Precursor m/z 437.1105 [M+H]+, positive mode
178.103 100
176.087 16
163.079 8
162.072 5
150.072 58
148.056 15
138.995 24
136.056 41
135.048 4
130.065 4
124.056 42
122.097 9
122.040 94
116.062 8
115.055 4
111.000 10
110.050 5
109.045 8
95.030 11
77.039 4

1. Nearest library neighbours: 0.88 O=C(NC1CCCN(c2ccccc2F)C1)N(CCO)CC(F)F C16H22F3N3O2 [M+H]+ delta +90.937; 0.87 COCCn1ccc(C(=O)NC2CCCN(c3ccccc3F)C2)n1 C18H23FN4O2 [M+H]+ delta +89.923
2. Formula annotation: C21H22ClFN2O3S
3. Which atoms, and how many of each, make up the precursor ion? C21H23ClFN2O3S+
4. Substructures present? amide, sulfone, aniline nitrogen, benzene ring, piperidine, aryl fluoride, aryl chloride
5. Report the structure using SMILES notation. c1(Cl)ccc(S(=O)(=O)C2(C(=O)NC3CCCN(c4ccccc4F)C3)CC2)cc1
6. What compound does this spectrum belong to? 1-(4-chlorobenzenesulfonyl)-N-[1-(2-fluorophenyl)piperidin-3-yl]cyclopropane-1-carboxamide
7. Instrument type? Bruker timsTOF Pro 2
8. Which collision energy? 60 eV
9. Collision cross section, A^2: 204.0
